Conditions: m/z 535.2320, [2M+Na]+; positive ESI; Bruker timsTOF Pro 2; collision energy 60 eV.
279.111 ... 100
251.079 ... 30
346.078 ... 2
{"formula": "C15H16N2O2", "rdbe": "9", "smiles": "CC1(C(=O)Nc2nc(-c3ccccc3)co2)CCC1"}
